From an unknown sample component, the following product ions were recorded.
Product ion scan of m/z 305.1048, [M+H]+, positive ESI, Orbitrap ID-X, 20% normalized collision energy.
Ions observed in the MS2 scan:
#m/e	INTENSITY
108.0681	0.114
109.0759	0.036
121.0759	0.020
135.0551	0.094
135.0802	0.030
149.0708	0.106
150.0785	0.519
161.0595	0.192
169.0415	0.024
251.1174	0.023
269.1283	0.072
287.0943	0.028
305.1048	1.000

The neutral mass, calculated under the [M+H]+ assumption, is 305.1048 - 1.0073 = 304.0975 Da.
25 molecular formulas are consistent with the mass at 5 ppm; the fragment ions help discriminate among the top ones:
C15H17N2O3P -0.5 ppm, 92%
C16H17ClN2O2 -1.1 ppm, 98%
C11H14F2N4O4 -2.6 ppm, 92%
Only C16H17ClN2O2 explains m/z 269.1283, assigning it to C16H17N2O2+; C15H17N2O3P does not.
With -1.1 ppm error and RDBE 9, C16H17ClN2O2 fits the fragments better than the alternatives.
Observed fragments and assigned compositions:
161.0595 C10H9O2+, loss of C6H9ClN2
150.0785 C8H10N2O+, loss of C8H8ClO
149.0708 C8H9N2O+, loss of C8H9ClO
135.0551 C7H7N2O+, loss of C9H11ClO
108.0681 C6H8N2+, loss of C10H10ClO2
Parts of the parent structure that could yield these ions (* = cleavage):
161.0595 *C(=O)COc1c(*)cc(C)cc1C
150.0785 *CC(=O)Nc1cccc(C)n1
149.0708 *CC(=O)Nc1cccc(C)n1
135.0551 *C(=O)Nc1cccc(C)n1
Output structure Cc1cc(C)c(OCC(=O)Nc2cccc(C)n2)c(Cl)c1, formula C16H17ClN2O2.
